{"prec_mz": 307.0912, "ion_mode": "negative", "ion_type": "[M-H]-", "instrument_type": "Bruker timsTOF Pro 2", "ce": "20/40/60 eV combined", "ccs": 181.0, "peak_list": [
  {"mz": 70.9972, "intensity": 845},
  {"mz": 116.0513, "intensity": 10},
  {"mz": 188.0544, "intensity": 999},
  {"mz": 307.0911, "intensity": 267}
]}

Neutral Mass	308.0983
Precursor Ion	C18H15N2OS-
Fragments	188.0544 C11H10NS-
Formula	C18H16N2OS
Rdbe	12
Groups	amide; benzene ring; thiazole
Smiles	Cc1nc(Cc2ccccc2)sc1C(=O)Nc1ccccc1
